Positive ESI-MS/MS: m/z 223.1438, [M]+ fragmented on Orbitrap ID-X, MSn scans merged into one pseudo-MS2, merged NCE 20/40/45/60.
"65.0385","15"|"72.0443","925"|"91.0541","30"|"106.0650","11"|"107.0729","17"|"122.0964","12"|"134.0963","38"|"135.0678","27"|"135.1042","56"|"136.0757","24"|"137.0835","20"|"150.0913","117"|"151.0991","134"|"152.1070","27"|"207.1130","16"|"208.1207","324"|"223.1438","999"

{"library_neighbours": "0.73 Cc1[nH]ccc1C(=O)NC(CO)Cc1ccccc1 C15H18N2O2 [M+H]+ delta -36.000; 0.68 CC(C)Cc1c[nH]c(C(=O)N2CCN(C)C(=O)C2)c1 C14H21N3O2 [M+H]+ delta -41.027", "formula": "C12H19N2O2+", "fragments": "208.1207 C11H16N2O2+, 151.0991 C9H13NO+, 150.0913 C9H12NO+, 135.1042 C9H13N+, 134.0963 C9H12N+, 72.0443 C3H6NO+", "class": "Benzene and substituted derivatives / Phenoxy compounds", "name": "Neostigmine", "smiles": "CN(C)C(=O)Oc1cccc([N+](C)(C)C)c1"}
